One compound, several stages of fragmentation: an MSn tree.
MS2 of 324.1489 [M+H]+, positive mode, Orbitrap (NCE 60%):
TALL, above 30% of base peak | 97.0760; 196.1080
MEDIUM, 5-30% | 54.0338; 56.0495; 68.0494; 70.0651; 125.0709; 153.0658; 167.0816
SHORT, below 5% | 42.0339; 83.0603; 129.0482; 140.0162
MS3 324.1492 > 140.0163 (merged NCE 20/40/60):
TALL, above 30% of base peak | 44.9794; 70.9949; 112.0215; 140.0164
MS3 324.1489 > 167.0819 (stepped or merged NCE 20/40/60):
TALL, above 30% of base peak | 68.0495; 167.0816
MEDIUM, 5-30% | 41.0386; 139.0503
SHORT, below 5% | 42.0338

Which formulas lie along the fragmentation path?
C14H22N5O2S+ -(C6H11N3S)-> C8H11N2O2+
- Which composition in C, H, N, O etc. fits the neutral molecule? C14H21N5O2S
- Identify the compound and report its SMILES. CCN1C(=O)C2CN(Cc3nc(C(C)C)ns3)CCN2C1=O
